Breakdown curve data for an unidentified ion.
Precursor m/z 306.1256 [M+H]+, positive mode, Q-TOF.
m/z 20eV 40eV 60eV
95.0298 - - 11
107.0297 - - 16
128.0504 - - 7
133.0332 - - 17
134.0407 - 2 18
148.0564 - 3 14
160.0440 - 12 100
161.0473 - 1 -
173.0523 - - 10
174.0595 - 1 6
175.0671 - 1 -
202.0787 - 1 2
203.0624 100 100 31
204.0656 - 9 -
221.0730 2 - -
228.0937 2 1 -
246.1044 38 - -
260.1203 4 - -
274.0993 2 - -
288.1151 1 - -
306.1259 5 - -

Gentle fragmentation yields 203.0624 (C11H8FN2O+) as the main ion, while stronger fragmentation makes 160.0440 (C9H5FN2+) the main ion.
What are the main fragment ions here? 246.1044 C13H13FN3O+, 203.0624 C11H8FN2O+, 160.0440 C9H5FN2+, 95.0298 C6H4F+. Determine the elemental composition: C15H16FN3O3. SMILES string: COC(=O)C(C)NC(=O)c1cc(C)n(-c2cccc(F)c2)n1.
